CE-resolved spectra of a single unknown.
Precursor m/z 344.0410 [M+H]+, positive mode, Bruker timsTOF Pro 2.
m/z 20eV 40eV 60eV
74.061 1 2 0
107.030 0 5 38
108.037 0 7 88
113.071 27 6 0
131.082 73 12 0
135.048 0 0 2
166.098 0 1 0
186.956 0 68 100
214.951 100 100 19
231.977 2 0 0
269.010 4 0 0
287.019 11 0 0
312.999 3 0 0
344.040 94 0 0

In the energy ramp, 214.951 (C8H5BrFO+) starts as the base peak and 186.956 (C7H5BrF+) ends as it.
1. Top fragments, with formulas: 287.019 C11H13BrFN2O+; 214.951 C8H5BrFO+; 186.956 C7H5BrF+; 113.071 C5H9N2O+; 108.037 C7H5F+; 107.030 C7H4F+
2. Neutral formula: C13H15BrFN3O2
3. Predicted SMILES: CNC(=O)NC1CN(C(=O)c2cc(F)cc(Br)c2C)C1
